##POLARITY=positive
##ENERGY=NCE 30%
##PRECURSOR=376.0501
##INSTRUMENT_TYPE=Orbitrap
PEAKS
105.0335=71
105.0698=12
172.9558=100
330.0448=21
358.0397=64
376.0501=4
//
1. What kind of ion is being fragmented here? [M+H]+
2. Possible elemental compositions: C19H15Cl2NO3 (-0.2 ppm), C15H13ClF3N3OS (+2.2 ppm), C13H4F3N9O2 (-3.2 ppm), C14H15Cl2F4NO2 (+3.3 ppm), C13H9F4N5O2S (+4.0 ppm); 77 CHNOPSFCl formulas within 5 ppm
3. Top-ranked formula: C19H15Cl2NO3
4. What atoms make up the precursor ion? C19H16Cl2NO3+
5. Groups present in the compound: carboxylic acid, benzene ring, aryl chloride
6. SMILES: O=C(O)CCCc1nc(-c2ccc(Cl)c(Cl)c2)c(-c2ccccc2)o1
